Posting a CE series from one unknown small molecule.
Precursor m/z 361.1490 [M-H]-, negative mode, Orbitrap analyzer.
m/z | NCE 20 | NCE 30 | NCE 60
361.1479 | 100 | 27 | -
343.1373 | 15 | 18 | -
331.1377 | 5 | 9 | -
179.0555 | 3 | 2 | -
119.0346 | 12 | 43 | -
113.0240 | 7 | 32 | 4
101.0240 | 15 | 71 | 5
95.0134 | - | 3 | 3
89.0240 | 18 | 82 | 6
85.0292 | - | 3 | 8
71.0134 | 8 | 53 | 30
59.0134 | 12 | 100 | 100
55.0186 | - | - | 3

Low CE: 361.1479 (C16H25O9-) most intense. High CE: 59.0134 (C2H3O2-) most intense.
fragments: 343.1373 C16H23O8-; 119.0346 C4H7O4-; 113.0240 C5H5O3-; 101.0240 C4H5O3-; 89.0240 C3H5O3-; 71.0134 C3H3O2-; 59.0134 C2H3O2-
formula: C16H26O9
smiles: CC1=C(COC2OC(CO)C(O)C(O)C2O)C(C(CO)C(=O)O)CC1
